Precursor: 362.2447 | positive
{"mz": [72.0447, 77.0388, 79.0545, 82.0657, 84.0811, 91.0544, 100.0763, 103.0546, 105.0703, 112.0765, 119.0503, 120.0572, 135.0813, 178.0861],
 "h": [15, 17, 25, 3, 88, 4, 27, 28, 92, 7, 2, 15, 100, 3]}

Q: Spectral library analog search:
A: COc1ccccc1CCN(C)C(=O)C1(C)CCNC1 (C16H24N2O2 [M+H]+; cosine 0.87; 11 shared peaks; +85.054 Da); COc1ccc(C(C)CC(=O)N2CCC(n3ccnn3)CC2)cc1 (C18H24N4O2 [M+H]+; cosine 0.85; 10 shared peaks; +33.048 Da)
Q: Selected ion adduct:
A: [M+H]+
Q: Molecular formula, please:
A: C20H31N3O3
Q: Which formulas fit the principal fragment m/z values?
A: 135.0813 C9H11O+; 105.0703 C8H9+; 84.0811 C5H10N+
Q: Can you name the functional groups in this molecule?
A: amide; methoxy; urea; benzene ring; piperidine
Q: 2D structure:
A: c1(OC)ccccc1CCNC(=O)C1CCCN(C(=O)N(CC)CC)C1
Q: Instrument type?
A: Bruker timsTOF Pro 2
Q: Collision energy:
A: 60 eV
Q: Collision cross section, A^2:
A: 188.4
